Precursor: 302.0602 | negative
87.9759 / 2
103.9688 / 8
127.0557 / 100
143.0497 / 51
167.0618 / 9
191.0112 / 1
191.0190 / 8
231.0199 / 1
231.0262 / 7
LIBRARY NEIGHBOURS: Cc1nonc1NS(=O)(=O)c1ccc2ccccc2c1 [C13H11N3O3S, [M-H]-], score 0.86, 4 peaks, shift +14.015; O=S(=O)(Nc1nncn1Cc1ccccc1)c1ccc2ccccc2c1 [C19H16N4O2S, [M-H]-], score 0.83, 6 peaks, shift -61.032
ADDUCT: [M-H]-
FORMULA: C14H13N3O3S
PRECURSOR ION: C14H12N3O3S-
FRAGMENTS: 191.0190 C10H7O2S-; 127.0557 C10H7-
GROUPS: sulfonamide; benzene ring
SMILES: CCc1nc(NS(=O)(=O)c2ccc3ccccc3c2)no1
INSTRUMENT: Bruker timsTOF Pro 2
COLLISION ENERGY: 60 eV
CCS: 261.7
